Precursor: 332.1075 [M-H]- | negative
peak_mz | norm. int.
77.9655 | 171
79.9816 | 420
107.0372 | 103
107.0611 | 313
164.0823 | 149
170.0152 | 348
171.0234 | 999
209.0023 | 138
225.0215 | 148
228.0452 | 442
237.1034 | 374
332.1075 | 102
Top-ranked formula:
C16H19N3O3S
Substructures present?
amide, sulfonamide, benzene ring, pyridine
What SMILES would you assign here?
Cc1ccc(CN(C)C(=O)c2cc(S(N)(=O)=O)cnc2C)cc1
Instrument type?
Bruker timsTOF Pro 2
CE:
40 eV
CCS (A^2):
182.6
